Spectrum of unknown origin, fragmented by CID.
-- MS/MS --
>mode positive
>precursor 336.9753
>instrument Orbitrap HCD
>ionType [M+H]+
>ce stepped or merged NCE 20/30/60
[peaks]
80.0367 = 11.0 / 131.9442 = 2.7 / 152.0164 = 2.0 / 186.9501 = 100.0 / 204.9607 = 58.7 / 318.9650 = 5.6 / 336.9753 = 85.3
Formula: C12H9BrN4OS
Smiles: Cn1cc(Br)c(C(=O)Nc2nc3ccccc3s2)n1
